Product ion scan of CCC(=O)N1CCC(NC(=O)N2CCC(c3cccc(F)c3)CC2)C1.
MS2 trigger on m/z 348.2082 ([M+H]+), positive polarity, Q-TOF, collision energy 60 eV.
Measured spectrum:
abundant (above 30% of base peak)	109.0451 [C7H6F+], 135.0607 [C9H8F+]
less abundant (5-30%)	70.0654 [C4H8N+], 103.0544 [C8H7+], 113.0712 [C5H9N2O+], 115.0544 [C9H7+], 121.0453 [C8H6F+], 123.0607 [C8H8F+], 133.0450 [C9H6F+], 134.0523 [C9H7F+], 146.0526 [C10H7F+], 147.0603 [C10H8F+], 148.0684 [C10H9F+], 163.0917 [C11H12F+], 164.0896, 180.1189 [C11H15FN+]
